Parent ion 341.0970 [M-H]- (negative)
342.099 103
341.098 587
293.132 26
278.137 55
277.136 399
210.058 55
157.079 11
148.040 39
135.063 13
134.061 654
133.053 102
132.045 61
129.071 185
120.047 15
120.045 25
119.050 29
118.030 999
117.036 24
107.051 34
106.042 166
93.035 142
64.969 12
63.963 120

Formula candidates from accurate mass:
C26H14O (-0.6 ppm), C16H12F2N6O (+0.6 ppm), C11H24ClN4O2PS (-1.0 ppm), C18H18N2O3S (+1.4 ppm); 88 CHNOPSFCl formulas within 10 ppm
Identify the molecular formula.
C18H18N2O3S
Top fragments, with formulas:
134.061 C8H8NO-; 129.071 C10H9-; 118.030 C7H4NO-
Give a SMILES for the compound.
c1cccc2c1CC(C)C2NS(=O)(=O)Cc1noc2ccccc12
Instrument:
Bruker timsTOF Pro 2
Collision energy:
20/40/60 eV combined
CCS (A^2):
177.6
